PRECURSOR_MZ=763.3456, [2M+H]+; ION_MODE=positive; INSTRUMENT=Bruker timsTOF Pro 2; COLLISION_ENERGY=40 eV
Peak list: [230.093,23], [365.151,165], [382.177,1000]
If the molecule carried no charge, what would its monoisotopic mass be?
381.1689
What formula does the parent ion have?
C42H47N6O8+
Fragment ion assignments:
382.177 C21H24N3O4+
So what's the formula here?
C21H23N3O4
What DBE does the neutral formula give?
12
Functional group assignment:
amide; benzene ring; pyridine
What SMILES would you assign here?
NC(=O)c1cccc(Oc2ccc(NC(=O)C3(C4CC4)CCOCC3)cn2)c1
